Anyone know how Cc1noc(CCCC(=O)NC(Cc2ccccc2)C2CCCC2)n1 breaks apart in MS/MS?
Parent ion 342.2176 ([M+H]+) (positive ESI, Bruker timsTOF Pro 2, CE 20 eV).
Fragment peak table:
{"peaks": [[81.071,2,"C6H9+"],[91.056,18,"C7H7+"],[95.087,4,"C7H11+"],[105.071,7,"C8H9+"],[152.083,4,"C7H10N3O+"],[153.067,100,"C7H9N2O2+"],[170.093,20,"C7H12N3O2+"],[173.133,12,"C13H17+"],[190.160,10,"C13H20N+"],[342.218,95,"C20H28N3O2+"]]}
